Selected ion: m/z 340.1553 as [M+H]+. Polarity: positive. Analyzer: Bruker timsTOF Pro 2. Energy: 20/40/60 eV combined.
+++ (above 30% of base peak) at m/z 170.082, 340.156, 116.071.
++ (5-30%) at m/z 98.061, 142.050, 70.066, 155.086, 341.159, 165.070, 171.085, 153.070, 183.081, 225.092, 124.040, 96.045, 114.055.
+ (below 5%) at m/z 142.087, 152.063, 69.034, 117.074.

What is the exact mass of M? 339.1471
Formulas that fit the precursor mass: C20H21NO4 (+2.8 ppm), C12H26ClN5O2S (-4.6 ppm), C10H20ClF2N9 (-5.3 ppm), C13H23F6NS (+7.3 ppm); 47 CHNOPSFCl formulas within 10 ppm
Provide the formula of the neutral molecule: C20H21NO4
What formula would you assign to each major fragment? 170.082 C8H12NO3+, 142.050 C6H8NO3+, 116.071 C5H10NO2+, 98.061 C5H8NO+, 70.066 C4H8N+
Fingerprint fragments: 70.066 = pyrrolinium (proline/pyrrolidine immonium)
Groups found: carboxylic acid, amide, benzene ring, pyrrolidine
Output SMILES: O=C(O)C1CCN(C(=O)CCOc2ccccc2-c2ccccc2)C1
